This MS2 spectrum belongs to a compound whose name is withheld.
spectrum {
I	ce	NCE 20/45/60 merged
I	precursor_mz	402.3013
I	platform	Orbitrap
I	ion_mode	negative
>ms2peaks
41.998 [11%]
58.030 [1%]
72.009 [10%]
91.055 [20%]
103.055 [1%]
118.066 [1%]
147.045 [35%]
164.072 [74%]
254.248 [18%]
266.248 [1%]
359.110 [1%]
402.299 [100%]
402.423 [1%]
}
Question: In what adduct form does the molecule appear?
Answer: [M-H]-
Question: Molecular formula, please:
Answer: C25H41NO3
Question: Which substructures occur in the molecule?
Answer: carboxylic acid; amide; benzene ring; long alkyl chain
Question: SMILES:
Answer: CC(C)CCCCCCCCCCCCC(=O)NC(Cc1ccccc1)C(=O)O
